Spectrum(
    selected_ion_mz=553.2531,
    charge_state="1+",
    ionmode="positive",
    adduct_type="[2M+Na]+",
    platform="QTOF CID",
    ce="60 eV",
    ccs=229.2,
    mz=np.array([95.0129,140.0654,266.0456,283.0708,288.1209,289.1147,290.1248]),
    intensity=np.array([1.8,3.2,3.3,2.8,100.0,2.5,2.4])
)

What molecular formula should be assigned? C14H19NO4
Can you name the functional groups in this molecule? amide; alcohol; morpholine; furan
Deduced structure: O=C(c1ccoc1)N1CCOCC1C1CCCC1O
